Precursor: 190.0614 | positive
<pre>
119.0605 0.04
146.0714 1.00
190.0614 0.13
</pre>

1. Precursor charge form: [M+H]+
2. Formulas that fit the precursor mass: C9H7N3O2 (+1.6 ppm), C4H10F3N3S (-3.3 ppm), C6H8FN3O3 (-4.5 ppm), C6H11ClF3N (+4.8 ppm)
3. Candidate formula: C9H7N3O2
4. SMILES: O=C(O)c1ccc(-n2ccnc2)cn1
5. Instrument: Orbitrap ID-X
6. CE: 20% (normalized)
